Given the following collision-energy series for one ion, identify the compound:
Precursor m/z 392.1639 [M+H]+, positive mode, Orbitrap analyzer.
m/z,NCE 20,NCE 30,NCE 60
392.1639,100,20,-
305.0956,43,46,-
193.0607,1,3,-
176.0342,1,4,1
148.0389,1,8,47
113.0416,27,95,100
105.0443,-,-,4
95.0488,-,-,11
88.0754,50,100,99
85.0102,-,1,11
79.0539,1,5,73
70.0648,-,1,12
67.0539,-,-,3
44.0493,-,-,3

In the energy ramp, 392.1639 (C19H26N3O4S+) starts as the base peak and 113.0416 (C6H9S+) ends as it.
Question: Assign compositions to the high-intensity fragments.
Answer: 305.0956 C15H17N2O3S+, 148.0389 C8H6NO2+, 113.0416 C6H9S+, 95.0488 C6H7O+, 88.0754 C4H10NO+, 85.0102 C4H5S+, 70.0648 C4H8N+
Question: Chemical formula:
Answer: C19H25N3O4S
Question: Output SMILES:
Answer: O=C(Cn1c(=O)oc2ccccc21)NCC1(N2CCOCC2)CCSCC1
